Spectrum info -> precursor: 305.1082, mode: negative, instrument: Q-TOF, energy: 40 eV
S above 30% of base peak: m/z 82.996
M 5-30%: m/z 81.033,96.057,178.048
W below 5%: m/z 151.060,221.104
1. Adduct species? [M-H]-
2. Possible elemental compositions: C14H18N4O2S (+1.4 ppm), C13H20ClFN2O3 (+2.7 ppm), C7H21ClFN6O2P (+6.1 ppm), C14H15FN4O3 (+8.7 ppm), C11H20Cl2N6 (+9.2 ppm); 42 CHNOPSFCl formulas within 10 ppm
3. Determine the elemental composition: C14H18N4O2S
4. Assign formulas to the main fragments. 221.104 C10H13N4O2-; 178.048 C7H6N4O2-; 96.057 C4H6N3-; 82.996 C4H3S-; 81.033 C5H5O-
5. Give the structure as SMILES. C(=O)(NC(C(=O)Nc1ccn(C)n1)C(C)C)c1cccs1
